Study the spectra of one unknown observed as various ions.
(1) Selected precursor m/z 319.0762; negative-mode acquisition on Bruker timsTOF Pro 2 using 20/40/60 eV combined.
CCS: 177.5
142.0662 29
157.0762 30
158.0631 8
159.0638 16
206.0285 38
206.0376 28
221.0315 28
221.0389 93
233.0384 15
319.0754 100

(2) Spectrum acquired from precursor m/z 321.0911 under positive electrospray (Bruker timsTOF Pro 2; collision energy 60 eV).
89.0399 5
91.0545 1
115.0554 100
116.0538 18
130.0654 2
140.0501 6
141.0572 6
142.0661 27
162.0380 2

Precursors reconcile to 320.0835 from 319.0762 as [M-H]-, 320.0838 from 321.0911 as [M+H]+.
{"formula": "C15H16N2O4S", "fragments": "from the [M-H]- precursor, 233.0384 C11H9N2O2S-, 221.0389 C10H9N2O2S-, 142.0662 C10H8N-", "smiles": "Cc1cnc2c(S(=O)(=O)NC3CC(C(=O)O)C3)cccc2c1", "name": "3-(3-methylquinoline-8-sulfonamido)cyclobutane-1-carboxylic acid"}
